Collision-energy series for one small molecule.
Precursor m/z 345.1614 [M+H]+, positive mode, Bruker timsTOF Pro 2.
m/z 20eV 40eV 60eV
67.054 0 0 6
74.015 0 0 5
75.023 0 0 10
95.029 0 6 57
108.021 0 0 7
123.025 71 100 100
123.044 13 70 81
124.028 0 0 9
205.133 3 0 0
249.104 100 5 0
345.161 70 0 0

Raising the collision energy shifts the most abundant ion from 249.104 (C13H14FN2O2+) to 123.025 (C7H4FO+).
Question: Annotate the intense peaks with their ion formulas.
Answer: 249.104 C13H14FN2O2+; 123.044 C7H7O2+; 123.025 C7H4FO+; 95.029 C6H4F+
Question: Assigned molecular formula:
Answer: C19H21FN2O3
Question: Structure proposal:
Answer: CCc1ccc(C(=O)N2CCCN(C(=O)c3ccccc3F)CC2)o1
